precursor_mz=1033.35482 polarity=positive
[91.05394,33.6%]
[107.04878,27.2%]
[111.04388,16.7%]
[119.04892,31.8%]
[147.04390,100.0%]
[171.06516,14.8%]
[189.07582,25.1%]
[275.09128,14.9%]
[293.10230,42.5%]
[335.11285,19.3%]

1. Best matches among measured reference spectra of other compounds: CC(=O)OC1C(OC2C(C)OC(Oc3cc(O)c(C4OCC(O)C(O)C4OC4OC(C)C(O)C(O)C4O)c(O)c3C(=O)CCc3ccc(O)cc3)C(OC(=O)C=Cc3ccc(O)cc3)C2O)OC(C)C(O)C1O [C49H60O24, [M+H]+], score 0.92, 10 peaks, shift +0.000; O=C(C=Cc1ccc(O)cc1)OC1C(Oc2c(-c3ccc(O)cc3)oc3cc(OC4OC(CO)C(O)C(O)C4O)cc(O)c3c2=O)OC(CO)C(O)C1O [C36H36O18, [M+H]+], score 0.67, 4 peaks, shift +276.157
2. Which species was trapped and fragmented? [M+H]+
3. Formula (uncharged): C49H60O24
4. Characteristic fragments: 147.04390 = coumaroyl acylium, 107.04878 = hydroxybenzyl, 91.05394 = benzyl/tropylium
5. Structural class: Carbohydrates and carbohydrate conjugates
6. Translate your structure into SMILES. CC(=O)OC1C(C)OC(OC2C(C)OC(OC3C(C)OC(c4c(O)cc(OC5OC(CO)C(O)C5O)c(C(=O)CCc5ccc(O)cc5)c4O)C(O)C3O)C(O)C2OC(=O)C=Cc2ccc(O)cc2)C(O)C1O
7. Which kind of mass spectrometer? Orbitrap ID-X
8. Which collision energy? NCE 15/20/60 merged
